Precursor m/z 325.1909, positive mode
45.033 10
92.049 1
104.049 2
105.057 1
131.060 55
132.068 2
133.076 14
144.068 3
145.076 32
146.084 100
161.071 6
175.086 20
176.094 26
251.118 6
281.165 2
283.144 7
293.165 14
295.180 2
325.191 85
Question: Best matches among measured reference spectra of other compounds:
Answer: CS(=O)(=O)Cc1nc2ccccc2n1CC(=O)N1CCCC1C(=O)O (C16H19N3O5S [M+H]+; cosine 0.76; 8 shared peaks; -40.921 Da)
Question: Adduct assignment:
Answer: [M+H]+
Question: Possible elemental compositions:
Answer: C20H24N2O2 (-0.5 ppm), C10H22F2N8O2 (+0.8 ppm), C15H27F3N2S (-3.3 ppm); 13 CHNOPSFCl formulas within 5 ppm
Question: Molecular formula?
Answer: C20H24N2O2
Question: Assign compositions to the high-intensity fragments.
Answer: 146.084 C9H10N2+; 145.076 C9H9N2+; 131.060 C8H7N2+
Question: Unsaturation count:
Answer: 10
Question: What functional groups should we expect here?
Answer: methoxy; benzene ring; imidazole
Question: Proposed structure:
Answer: c1c(C)ccc(C(C)C)c1OCc1nc2ccccc2n1COC
Question: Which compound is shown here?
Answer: 2-[(2-isopropyl-5-methylphenoxy)methyl]-1-(methoxymethyl)-1H-benzimidazole
Question: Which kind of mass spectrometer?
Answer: Orbitrap ID-X
Question: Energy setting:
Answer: merged NCE 20/30/60
